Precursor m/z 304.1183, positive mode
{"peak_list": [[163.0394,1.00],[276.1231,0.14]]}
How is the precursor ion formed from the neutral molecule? [M+H-NH3]+
Formulas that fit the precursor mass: C7H22F2N8S2 (-0.4 ppm), C16H20N2O5 (+1.1 ppm), C11H21ClF4N4 (-4.7 ppm), C9H17FN8O4 (+5.9 ppm), C16H29ClS2 (-7.3 ppm); 46 CHNOPSFCl formulas within 10 ppm
Assigned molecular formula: C16H20N2O5
Peak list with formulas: 276.1231 C15H18NO4+; 163.0394 C9H7O3+
Suggested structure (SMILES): COCC1(C(N)=O)CCCN1C(=O)c1ccc2c(c1)OCCO2
MS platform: Bruker timsTOF Pro 2
Which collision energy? 20 eV
Collision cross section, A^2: 166.3
